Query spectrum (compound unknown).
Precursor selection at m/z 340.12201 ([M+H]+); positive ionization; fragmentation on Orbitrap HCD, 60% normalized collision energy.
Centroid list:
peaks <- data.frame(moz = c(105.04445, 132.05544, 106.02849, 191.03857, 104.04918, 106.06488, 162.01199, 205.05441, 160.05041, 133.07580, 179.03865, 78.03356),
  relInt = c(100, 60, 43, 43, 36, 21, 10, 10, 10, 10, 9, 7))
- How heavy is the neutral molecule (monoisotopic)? 339.1154
- Elemental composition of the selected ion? C17H18N5OS+
- Exercise: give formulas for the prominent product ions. 191.03857 C8H7N4S+; 106.06488 C7H8N+; 104.04918 C7H6N+
- Formula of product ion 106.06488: C7H8N+
- What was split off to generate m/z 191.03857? C9H11NO
- Which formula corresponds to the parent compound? C17H17N5OS
- Double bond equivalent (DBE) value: 12
- Which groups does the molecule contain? amide, thioether, benzene ring, pyridine
- Tentative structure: CCn1c(SCC(=O)Nc2ccccc2)nnc1-c1cccnc1
